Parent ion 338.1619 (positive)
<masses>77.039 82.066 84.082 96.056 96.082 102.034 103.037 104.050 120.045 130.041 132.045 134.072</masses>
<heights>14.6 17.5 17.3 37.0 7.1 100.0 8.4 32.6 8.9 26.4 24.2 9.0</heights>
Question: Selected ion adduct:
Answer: [M+H]+
Question: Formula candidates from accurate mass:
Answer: C12H24ClF4N3O (+0.7 ppm), C12H25Cl2N7 (-0.7 ppm), C18H19N5O2 (+2.2 ppm), C17H23NO6 (+6.2 ppm), C23H19N3 (-9.7 ppm); 37 CHNOPSFCl formulas within 10 ppm
Question: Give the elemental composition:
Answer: C18H19N5O2
Question: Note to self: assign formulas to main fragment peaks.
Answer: 132.045 C8H6NO+; 130.041 C7H4N3+; 104.050 C7H6N+; 102.034 C7H4N+; 96.056 C4H6N3+; 84.082 C5H10N+; 82.066 C5H8N+; 77.039 C6H5+
Question: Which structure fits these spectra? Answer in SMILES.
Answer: N#Cc1ccc(OCC(=O)N2CCC(Nc3cccnn3)CC2)cc1
Question: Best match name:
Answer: 4-(2-oxo-2-{4-[(pyridazin-3-yl)amino]piperidin-1-yl}ethoxy)benzonitrile
Question: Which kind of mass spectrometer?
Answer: Bruker timsTOF Pro 2
Question: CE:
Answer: 60 eV
Question: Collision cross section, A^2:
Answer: 175.2
